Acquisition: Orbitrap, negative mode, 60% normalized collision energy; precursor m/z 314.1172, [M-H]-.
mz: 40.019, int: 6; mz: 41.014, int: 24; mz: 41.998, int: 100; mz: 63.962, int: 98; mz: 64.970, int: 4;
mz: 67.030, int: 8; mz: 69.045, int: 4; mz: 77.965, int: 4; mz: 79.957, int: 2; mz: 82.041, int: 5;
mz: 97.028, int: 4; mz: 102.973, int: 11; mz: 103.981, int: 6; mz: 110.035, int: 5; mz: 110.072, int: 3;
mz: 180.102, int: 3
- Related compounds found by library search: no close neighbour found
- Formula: C13H21N3O4S
- Structure, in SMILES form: CC1CCC(O)(c2nc(CS(=O)(=O)NC3CC3)no2)CC1
